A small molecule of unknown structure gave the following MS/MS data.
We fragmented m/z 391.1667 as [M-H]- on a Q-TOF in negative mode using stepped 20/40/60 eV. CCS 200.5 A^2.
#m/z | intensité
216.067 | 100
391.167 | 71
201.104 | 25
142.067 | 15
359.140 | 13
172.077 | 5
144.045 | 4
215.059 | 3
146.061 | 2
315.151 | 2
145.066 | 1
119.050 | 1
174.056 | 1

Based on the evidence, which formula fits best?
C23H24N2O4
Enter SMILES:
COC(=O)C(NC(=O)CC(C)c1c[nH]c2ccccc12)c1ccc2c(c1)CCO2
